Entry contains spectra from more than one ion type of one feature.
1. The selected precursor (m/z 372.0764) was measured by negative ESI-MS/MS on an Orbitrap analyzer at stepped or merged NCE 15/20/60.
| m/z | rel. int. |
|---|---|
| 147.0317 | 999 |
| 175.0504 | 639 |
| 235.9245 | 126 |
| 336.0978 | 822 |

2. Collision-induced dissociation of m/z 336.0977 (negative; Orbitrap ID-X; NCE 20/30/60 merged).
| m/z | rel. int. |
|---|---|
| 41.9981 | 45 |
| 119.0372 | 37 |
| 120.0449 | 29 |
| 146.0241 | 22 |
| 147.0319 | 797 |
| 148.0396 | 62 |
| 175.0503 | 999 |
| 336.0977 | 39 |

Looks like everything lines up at 337.1070 from 372.0764 as [M+Cl]-, 337.1050 from 336.0977 as [M-H]- neutral.
Empirical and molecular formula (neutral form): C18H15N3O4. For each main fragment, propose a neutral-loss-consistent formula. from the [M-H]- precursor, 175.0503 C9H7N2O2-, 148.0396 C8H6NO2-, 147.0319 C8H5NO2-, 119.0372 C7H5NO-, 41.9981 CNO-. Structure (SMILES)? CC(=O)c1cccc(NC(=O)Cn2nc(-c3ccco3)ccc2=O)c1.
